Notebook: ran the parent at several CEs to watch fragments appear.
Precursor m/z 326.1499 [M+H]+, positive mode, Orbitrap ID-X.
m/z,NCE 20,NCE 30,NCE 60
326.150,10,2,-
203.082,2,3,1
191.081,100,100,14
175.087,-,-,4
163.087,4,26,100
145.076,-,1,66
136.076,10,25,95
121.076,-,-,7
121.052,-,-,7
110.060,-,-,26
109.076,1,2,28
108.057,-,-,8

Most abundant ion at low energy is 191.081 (C10H11N2O2+); at high energy it is 163.087 (C9H11N2O+).
fragments	191.081 C10H11N2O2+, 163.087 C9H11N2O+, 145.076 C9H9N2+, 136.076 C8H10NO+, 109.076 C6H9N2+
formula	C18H19N3O3
smiles	COc1ccc(N2CC(C(=O)Nc3cc(C)ccn3)CC2=O)cc1
